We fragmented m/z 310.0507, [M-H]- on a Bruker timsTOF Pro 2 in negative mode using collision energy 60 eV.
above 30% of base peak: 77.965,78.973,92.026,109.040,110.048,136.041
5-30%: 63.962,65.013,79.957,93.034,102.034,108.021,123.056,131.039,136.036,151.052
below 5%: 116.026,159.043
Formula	C12H13N3O5S
Smiles	Cc1noc(NS(=O)(=O)Cc2cccc([N+](=O)[O-])c2)c1C
